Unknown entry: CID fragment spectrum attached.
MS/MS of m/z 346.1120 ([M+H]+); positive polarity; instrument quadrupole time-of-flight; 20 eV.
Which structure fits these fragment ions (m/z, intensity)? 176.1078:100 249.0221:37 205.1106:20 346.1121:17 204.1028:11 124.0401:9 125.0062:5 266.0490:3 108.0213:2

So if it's [M+H]+, the molecule itself is 346.1120 - 1.0073 = 345.1047 Da.
Elemental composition C18H19NO4S (+3.6 ppm, RDBE 10), picked from 72 formulas within 10 ppm.
Fragment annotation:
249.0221 C12H9O4S+, loss of C6H11N
205.1106 C12H15NO2+, loss of C6H5O2S
204.1028 C12H14NO2+, loss of C6H6O2S
176.1078 C11H14NO+, loss of C7H6O3S
124.0401 C6H6NO2+, loss of C12H14O2S
In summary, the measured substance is O=C(NC12CCCC1C2)c1ccc(CS(=O)(=O)c2ccccc2)o1, of composition C18H19NO4S.
